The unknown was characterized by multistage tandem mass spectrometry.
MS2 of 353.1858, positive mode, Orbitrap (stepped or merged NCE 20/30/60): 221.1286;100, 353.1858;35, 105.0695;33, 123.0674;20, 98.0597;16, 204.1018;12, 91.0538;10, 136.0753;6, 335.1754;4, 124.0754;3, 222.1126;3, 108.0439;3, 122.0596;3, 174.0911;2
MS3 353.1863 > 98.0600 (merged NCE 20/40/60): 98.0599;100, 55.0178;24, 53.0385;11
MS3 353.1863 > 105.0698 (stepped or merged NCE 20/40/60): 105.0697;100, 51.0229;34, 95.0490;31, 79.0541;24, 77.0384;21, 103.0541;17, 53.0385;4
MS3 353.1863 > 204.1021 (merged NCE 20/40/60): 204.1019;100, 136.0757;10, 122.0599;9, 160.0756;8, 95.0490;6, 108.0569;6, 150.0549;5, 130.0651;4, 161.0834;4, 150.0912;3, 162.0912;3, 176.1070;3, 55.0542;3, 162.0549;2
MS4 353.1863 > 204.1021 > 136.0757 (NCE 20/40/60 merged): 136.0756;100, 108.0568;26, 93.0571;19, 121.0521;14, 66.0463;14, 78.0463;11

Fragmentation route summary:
C21H25N2O3+ -(C16H17NO2)-> C5H8NO+
C21H25N2O3+ -(C13H16N2O3)-> C8H9+
C21H25N2O3+ -(C9H11NO)-> C12H14NO2+ -(C4H4O)-> C8H10NO+
1. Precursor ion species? [M+H]+
2. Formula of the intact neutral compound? C21H24N2O3
3. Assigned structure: COc1ccc(N2CC(CNC(=O)CCc3ccccc3)CC2=O)cc1
